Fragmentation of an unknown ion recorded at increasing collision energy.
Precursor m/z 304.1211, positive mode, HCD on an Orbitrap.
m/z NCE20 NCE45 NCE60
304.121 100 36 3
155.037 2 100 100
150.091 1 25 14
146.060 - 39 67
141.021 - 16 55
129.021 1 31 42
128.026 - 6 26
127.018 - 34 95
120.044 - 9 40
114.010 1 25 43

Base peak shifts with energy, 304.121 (C16H19ClN3O+) first, then 155.037 (C7H8ClN2+) at the top of the ramp.
ADDUCT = [M+H]+
FRAGMENTS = 155.037 C7H8ClN2+, 150.091 C9H12NO+, 146.060 C9H8NO+, 141.021 C6H6ClN2+, 129.021 C5H6ClN2+, 120.044 C7H6NO+, 114.010 C5H5ClN+
FORMULA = C16H18ClN3O
SMILES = COc1ccccc1N1CCN(c2ccncc2Cl)CC1
NAME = 1-(3-chloropyridin-4-yl)-4-(2-methoxyphenyl)piperazine
